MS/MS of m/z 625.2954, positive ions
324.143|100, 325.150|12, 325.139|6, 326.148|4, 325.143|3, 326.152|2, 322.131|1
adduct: [2M+Na]+
formula: C15H19N5O2
fragments: 324.143 C15H19N5NaO2+
instrument: Bruker timsTOF Pro 2
collision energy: 40 eV
ccs: 234.5
